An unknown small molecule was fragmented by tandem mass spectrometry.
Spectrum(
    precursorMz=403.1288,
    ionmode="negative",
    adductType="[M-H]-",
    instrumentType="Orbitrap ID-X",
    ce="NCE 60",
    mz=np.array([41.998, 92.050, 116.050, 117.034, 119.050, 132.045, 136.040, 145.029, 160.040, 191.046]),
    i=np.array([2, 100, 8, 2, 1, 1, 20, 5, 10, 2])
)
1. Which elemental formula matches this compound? C23H20N2O5
2. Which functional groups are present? carboxylic acid; amide; phenol; benzene ring
3. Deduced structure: O=C(O)c1ccc(NC(=O)C(Cc2ccc(O)cc2)NC(=O)c2ccccc2)cc1
4. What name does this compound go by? bentiromide
